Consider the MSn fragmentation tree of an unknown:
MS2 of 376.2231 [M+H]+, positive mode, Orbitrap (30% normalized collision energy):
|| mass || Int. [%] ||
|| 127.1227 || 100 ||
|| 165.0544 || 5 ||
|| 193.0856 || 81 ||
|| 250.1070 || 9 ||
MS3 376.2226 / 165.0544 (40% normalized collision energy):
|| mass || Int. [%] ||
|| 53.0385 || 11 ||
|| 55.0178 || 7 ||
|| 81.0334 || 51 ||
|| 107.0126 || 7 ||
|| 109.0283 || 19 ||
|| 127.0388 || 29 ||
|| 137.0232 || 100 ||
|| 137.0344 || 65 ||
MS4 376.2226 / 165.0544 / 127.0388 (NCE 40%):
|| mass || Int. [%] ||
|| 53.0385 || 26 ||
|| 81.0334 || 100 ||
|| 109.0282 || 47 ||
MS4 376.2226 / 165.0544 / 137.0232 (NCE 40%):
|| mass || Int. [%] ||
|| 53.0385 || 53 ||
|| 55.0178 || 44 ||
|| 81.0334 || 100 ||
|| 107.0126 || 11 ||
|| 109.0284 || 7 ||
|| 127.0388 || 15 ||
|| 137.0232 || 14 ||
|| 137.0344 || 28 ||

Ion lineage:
C20H30N3O4+, minus C11H21N3O gives C9H9O3+, minus C3H2 gives C6H7O3+
C20H30N3O4+, minus C11H21N3O gives C9H9O3+, minus C2H4 gives C7H5O3+
FORMULA	C20H29N3O4
SMILES	CCOc1ccc(C(=O)NCC(=O)N2CCN3CCCC3C2)cc1OCC
